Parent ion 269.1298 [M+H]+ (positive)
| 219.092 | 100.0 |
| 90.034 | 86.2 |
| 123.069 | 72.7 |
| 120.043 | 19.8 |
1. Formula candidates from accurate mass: C13H17FN2O3 (+0.8 ppm), C10H22Cl2N4 (+1.4 ppm), C13H20ClF3 (+7.3 ppm), C11H16F4N2O (+9.9 ppm), C21H16 (-10.0 ppm); 21 CHNOPSFCl formulas within 10 ppm
2. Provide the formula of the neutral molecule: C13H17FN2O3
3. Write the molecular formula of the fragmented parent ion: C13H18FN2O3+
4. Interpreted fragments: 219.092 C12H12FN2O+, 120.043 C7H6NO+, 90.034 C6H4N+
5. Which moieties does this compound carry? amide; alcohol; methoxy; pyridine; pyrrolidine
6. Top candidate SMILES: n1c(C)cc(C(=O)N2CC(F)CC2CO)cc1OC
7. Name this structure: [(2S,4S)-4-fluoro-1-(2-methoxy-6-methylpyridine-4-carbonyl)pyrrolidin-2-yl]methanol
8. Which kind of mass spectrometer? Bruker timsTOF Pro 2
9. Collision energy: 40 eV
10. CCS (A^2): 161.3
